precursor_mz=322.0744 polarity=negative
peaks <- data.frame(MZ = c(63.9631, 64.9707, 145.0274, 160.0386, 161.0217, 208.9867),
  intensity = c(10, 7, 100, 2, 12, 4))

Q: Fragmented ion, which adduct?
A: [M-H]-
Q: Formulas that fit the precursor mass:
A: C9H18N5O4PS (-0.1 ppm), C13H16F3NO3S (+4.3 ppm), C12H19Cl2F4N (-4.3 ppm), C16H19ClNO2P (-7.8 ppm), C10H17N3O7S (+9.1 ppm); 61 CHNOPSFCl formulas within 10 ppm
Q: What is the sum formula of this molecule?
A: C13H16F3NO3S
Q: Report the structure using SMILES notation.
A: O=S(=O)(NCCC1CCCO1)c1ccc(C(F)(F)F)cc1
Q: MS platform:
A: Bruker timsTOF Pro 2
Q: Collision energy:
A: 60 eV
Q: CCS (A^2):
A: 169.9
